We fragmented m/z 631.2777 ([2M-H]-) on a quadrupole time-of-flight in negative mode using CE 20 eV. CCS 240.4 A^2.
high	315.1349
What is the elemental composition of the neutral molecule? C17H20N2O4
Can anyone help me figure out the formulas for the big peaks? 315.1349 C17H19N2O4-
Rings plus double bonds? 9
